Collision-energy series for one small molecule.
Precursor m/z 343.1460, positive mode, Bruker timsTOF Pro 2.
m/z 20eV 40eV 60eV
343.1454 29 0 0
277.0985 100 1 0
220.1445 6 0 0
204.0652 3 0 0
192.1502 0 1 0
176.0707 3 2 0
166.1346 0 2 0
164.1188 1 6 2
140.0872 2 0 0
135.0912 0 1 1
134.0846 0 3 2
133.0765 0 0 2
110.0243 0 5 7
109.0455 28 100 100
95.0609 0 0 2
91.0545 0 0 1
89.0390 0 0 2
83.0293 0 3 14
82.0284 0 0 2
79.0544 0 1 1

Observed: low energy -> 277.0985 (C14H14FN2O3+) base peak; high energy -> 109.0455 (C7H6F+) base peak.
- Precursor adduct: [M+H]+
- Identify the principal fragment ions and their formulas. 277.0985 C14H14FN2O3+; 109.0455 C7H6F+
- What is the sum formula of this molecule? C19H19FN2O3
- What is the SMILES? CN(Cc1cccc(F)c1)C(=O)CN1C(=O)C2C3C=CC(C3)C2C1=O
